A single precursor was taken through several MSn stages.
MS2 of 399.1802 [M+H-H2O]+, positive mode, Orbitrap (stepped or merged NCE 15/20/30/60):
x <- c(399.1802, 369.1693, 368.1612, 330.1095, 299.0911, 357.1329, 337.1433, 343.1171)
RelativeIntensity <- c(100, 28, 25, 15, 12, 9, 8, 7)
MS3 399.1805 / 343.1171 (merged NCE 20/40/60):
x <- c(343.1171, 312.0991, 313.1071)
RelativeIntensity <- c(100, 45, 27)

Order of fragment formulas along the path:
C23H27O6+, minus C4H8 gives C19H19O6+
Formula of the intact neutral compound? C23H28O7
Compound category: Phenylpropanoids and polyketides > Tannins > Hydrolyzable tannins
To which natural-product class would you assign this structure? Shikimates and Phenylpropanoids / Lignans
Enter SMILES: COc1cc2c(c(OC)c1OC)-c1c(cc3c(c1OC)OCO3)CC(C)C(C)(O)C2
What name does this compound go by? Besigomsin
